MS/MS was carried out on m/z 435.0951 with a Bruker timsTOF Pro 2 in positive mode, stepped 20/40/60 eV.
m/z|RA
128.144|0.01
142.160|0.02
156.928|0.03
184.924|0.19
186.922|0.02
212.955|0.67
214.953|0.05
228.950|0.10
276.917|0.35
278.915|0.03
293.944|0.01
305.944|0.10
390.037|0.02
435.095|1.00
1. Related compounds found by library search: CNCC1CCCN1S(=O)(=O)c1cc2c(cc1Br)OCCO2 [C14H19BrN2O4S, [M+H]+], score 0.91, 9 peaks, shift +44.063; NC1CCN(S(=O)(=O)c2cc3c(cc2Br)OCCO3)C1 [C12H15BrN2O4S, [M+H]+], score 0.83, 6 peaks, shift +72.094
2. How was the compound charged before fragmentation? [M+H]+
3. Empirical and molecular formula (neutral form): C17H27BrN2O4S
4. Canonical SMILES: CCC(CC)C(CNS(=O)(=O)c1cc2c(cc1Br)OCCO2)N(C)C
5. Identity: 7-bromo-N-[2-(dimethylamino)-3-ethylpentyl]-2,3-dihydro-1,4-benzodioxine-6-sulfonamide
